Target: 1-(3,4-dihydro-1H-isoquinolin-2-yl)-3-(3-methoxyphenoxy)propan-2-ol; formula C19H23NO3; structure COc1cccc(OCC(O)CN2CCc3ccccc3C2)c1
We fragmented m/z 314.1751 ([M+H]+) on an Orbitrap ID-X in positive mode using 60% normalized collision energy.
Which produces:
146.0962|100
44.0493|62
86.0597|38
172.1120|30
105.0695|27
132.0804|19
117.0696|19
119.0852|17
